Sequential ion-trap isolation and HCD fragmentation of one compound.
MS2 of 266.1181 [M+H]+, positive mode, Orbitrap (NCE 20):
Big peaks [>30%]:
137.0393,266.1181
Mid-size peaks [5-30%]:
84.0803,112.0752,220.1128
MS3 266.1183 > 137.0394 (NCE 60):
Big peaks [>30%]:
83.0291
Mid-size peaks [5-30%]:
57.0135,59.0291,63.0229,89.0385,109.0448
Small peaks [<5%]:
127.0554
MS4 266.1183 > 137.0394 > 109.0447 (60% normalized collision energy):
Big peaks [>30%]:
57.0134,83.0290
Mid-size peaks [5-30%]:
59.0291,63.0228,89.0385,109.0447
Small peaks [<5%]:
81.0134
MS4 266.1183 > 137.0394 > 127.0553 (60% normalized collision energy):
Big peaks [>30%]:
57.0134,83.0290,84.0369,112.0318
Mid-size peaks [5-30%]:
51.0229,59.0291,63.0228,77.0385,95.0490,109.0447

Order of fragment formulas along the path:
C14H17FNO3+ -(C6H11NO2)-> C8H6FO+ -(CO)-> C7H6F+
formula: C14H16FNO3
smiles: Cc1ccc(C(=O)N2CCC(C)(C(=O)O)C2)cc1F
name: 1-(3-fluoro-4-methylbenzoyl)-3-methylpyrrolidine-3-carboxylic acid
